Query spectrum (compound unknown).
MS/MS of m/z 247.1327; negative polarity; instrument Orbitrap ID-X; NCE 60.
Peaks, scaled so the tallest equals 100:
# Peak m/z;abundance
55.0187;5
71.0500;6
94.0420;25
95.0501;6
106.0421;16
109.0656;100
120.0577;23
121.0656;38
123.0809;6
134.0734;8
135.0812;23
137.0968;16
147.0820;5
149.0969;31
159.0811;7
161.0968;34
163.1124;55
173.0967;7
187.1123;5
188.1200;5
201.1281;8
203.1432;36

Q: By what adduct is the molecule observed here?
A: [M-H]-
Q: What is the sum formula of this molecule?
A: C15H20O3
Q: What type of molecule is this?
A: Prenol lipids / Sesquiterpenoids
Q: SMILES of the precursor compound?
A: C=C(C(=O)O)C1CCC(C)C2CC(=O)C(C)=C2C1
Q: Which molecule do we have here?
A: Rupestonic acid
